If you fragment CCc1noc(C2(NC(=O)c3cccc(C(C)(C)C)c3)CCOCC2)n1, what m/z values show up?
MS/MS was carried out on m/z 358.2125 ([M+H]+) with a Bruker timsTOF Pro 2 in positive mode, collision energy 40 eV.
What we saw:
dominant: 161.0967 [C11H13O+]. intermediate: 105.0703; 133.1017 [C10H13+]. minor: 91.0549.
